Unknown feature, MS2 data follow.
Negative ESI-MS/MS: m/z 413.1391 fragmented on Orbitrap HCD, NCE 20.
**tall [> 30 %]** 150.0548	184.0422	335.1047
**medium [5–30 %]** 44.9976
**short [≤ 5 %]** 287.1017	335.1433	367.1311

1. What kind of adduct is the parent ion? [M+HCOO]-
2. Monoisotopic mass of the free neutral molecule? 368.1406
3. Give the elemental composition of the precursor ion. C18H25N2O7S-
4. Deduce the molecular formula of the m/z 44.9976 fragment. CHO2-
5. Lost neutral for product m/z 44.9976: C17H24N2O5S
6. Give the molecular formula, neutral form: C17H24N2O5S
7. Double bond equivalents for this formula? 7
8. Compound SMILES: COC(=O)C(CCSC)NC(=O)CCNC(=O)c1cccc(OC)c1
